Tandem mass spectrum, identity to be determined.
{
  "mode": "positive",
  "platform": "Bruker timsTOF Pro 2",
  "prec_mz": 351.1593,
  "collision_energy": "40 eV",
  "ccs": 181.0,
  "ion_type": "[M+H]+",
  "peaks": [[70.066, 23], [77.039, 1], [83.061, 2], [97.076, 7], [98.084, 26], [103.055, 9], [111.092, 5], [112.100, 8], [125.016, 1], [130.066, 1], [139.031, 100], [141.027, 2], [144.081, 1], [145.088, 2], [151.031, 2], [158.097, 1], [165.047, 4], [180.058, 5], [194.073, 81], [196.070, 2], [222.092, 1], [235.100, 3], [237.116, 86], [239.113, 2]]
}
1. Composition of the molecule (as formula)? C17H23ClN4O2
2. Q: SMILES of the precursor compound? COCc1noc(CN2CCN(CCc3ccc(Cl)cc3)CC2)n1
